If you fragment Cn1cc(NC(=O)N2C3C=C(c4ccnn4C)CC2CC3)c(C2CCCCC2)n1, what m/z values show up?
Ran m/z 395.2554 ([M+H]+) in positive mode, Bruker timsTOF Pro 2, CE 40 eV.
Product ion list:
83.087	38
124.051	139
147.092	22
173.108	33
190.135	72
206.129	999
Collision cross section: 204.9
